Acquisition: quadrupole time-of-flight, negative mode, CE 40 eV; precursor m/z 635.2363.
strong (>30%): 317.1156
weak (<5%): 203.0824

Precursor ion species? [2M-H]-
Neutral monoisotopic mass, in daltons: 318.1216
Empirical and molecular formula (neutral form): C16H18N2O5
Main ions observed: 317.1156 C16H17N2O5-
What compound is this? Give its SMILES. O=C(NC1CCOC1C(=O)O)c1cccc(N2CCCC2=O)c1
